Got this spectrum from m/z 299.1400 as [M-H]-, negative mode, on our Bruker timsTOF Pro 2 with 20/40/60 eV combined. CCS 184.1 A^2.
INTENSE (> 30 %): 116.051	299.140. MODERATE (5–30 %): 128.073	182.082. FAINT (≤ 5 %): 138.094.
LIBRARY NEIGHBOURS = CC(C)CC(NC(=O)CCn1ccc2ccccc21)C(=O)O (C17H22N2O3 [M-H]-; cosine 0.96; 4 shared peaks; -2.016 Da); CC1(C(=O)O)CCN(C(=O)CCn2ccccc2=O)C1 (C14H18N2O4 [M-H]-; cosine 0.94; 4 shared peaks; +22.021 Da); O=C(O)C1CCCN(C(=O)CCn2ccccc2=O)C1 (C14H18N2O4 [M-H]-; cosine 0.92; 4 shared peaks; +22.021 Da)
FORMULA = C17H20N2O3
SMILES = c12ccccc1n(CCC(=O)NC1CCC(C(=O)O)C1)cc2
